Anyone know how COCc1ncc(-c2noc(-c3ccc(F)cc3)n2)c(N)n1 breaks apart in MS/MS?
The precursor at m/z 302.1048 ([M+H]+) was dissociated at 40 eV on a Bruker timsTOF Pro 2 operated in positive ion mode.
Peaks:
(95.030,15)[C6H4F+] (123.025,100) (146.046,4)[C6H4N5+]
Collision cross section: 166.6
